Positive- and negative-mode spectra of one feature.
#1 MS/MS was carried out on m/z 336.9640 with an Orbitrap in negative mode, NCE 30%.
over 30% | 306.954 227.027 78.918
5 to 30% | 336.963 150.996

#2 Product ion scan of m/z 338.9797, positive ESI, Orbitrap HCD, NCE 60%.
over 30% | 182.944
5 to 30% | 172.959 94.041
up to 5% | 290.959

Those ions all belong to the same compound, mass 337.9713 from 336.9640 as [M-H]-; 337.9724 from 338.9797 as [M+H]+.
Question: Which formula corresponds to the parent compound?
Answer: C13H11BrN2O2S
Question: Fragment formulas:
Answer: from the [M-H]- precursor, 306.954 C12H8BrN2OS-; 227.027 C12H7N2OS-; 150.996 C6H3N2OS-; 78.918 Br-
Question: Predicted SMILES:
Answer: O=C(Nc1nc2c(s1)COCC2)c1ccccc1Br
